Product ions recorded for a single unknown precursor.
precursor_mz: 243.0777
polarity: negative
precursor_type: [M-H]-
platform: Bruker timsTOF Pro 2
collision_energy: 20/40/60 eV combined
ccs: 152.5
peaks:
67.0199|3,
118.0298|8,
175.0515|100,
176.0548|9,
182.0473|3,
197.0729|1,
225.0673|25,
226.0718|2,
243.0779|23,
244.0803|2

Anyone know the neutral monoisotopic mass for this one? 244.0848
Formula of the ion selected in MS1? C13H11N2O3-
For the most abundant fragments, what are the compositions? 225.0673 C13H9N2O2-; 175.0515 C9H7N2O2-; 118.0298 C7H4NO-; 67.0199 C4H3O-
Formula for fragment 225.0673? C13H9N2O2-
List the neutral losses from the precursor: H2O (water) to 225.0673
Chemical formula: C13H12N2O3
Determine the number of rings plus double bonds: 9
List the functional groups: amide; benzene ring; furan
What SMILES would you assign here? CNC(=O)c1ccccc1NC(=O)c1ccco1
